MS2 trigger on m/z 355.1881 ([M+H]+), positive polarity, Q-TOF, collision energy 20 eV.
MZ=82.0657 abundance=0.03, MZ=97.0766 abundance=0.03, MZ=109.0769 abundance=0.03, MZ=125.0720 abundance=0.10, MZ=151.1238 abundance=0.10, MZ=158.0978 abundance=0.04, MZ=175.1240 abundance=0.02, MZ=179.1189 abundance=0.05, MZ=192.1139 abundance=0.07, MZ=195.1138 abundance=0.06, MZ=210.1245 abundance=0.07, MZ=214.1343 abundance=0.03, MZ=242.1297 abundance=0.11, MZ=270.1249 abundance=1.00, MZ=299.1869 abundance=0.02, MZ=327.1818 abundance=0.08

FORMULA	C18H22N6O2
RDBE	11
SMILES	c1(-c2ccc(C)cc2)nnn(CC(=O)N2CCCC2C(=O)NC2CC2)n1
